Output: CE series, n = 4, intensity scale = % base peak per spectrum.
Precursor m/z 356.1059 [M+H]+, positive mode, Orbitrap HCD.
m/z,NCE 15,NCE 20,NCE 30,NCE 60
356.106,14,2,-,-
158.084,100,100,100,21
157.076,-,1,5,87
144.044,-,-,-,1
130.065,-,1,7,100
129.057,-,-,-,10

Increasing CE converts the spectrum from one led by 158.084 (C10H10N2+) to one led by 130.065 (C9H8N+).
fragments	158.084 C10H10N2+, 157.076 C10H9N2+, 130.065 C9H8N+, 129.057 C9H7N+
formula	C18H17N3O3S
smiles	n1cccc2cccc(N(C)S(=O)(=O)c3ccc(C(=O)NC)cc3)c12
